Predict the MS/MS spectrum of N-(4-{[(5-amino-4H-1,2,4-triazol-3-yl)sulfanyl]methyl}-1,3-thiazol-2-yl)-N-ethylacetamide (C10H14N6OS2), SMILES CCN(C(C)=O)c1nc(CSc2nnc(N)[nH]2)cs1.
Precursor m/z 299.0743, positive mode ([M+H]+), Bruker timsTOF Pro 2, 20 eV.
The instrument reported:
128.0169 [60]
141.0484 [138]
183.0592 [999]
185.0562 [55]
257.0644 [69]
299.0744 [264]
CCS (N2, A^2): 162.4
